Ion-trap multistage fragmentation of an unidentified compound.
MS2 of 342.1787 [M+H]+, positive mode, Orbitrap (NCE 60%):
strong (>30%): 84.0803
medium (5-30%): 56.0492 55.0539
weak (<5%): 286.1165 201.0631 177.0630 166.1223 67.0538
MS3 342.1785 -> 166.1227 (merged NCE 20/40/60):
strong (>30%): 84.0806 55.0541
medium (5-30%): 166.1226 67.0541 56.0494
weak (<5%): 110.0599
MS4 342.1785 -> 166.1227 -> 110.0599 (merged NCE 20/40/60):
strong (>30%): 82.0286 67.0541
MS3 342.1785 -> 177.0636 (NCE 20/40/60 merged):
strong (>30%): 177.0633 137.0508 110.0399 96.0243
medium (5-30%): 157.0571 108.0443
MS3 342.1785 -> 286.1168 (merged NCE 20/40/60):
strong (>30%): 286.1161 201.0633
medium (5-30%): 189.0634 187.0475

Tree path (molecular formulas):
C17H23F3N3O+ -(C7H7F3N2)-> C10H16NO+ -(C4H8)-> C6H8NO+
C17H23F3N3O+ -(C10H15NO)-> C7H8F3N2+
C17H23F3N3O+ -(C4H8)-> C13H15F3N3O+
What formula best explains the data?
C17H22F3N3O
Structure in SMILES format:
CN(c1ncccc1C(F)(F)F)C1CCCN(C(=O)CC2CC2)C1
